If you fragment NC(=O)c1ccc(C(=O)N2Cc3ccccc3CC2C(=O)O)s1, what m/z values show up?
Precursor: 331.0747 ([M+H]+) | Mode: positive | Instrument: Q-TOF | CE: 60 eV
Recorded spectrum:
strong (>30%): 110.9902
medium (5-30%): 82.9956 130.0655 153.9958
weak (<5%): 117.0581 132.0810
CCS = 175.7
